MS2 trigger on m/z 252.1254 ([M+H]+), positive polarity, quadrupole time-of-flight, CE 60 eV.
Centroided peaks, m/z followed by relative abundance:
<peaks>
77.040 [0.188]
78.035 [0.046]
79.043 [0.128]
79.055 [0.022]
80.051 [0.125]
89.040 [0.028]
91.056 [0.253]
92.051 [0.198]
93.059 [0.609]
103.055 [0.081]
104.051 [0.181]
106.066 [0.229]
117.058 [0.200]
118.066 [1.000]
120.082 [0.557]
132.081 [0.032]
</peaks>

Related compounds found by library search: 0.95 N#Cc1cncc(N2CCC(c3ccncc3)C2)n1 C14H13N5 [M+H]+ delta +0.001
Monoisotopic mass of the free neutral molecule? 251.1171
Formula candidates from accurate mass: C13H18ClN3 (-3.2 ppm), C10H21NO4S (-4.0 ppm), C14H13N5 (+4.1 ppm); 11 CHNOPSFCl formulas within 10 ppm
Proposed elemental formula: C14H13N5
In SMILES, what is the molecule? n1cc(N2CCC(c3ccncc3)C2)ncc1C#N
